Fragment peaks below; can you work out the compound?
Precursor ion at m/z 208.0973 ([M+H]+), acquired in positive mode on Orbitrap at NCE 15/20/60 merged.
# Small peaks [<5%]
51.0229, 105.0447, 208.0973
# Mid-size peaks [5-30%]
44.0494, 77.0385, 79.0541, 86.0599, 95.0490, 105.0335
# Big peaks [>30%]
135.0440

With [M+H]+ as the ion type, we get M = 208.0973 - 1.0073 = 207.0900.
5 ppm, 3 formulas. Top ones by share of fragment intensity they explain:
C11H13NO3 +2.3 ppm, 98%
C8H14FNO4 -3.2 ppm, 9%
C9H15F2NS +3.4 ppm, 15%
Only C11H13NO3 explains m/z 135.0440, assigning it to C8H7O2+; C9H15F2NS does not.
Note: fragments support C11H13NO3 best. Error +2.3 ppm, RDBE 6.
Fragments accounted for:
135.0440 C8H7O2+, loss of C3H7NO; methylenedioxybenzyl or methoxybenzoyl
105.0335 C7H5O+, loss of C4H9NO2
95.0490 C6H7O+, loss of C5H7NO2
86.0599 C4H8NO+, loss of C7H6O2
79.0541 C6H7+, loss of C5H7NO3
77.0385 C6H5+, loss of C5H9NO3; phenyl
44.0494 C2H6N+, loss of C9H8O3
Fragment-to-structure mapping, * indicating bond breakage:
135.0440 *Cc1ccc2c(c1)OCO2
86.0599 *CN(C)C(C)=O
Note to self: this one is CC(=O)N(C)Cc1ccc2c(c1)OCO2, C11H13NO3.
Compound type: Organoheterocyclic compounds > Benzodioxoles
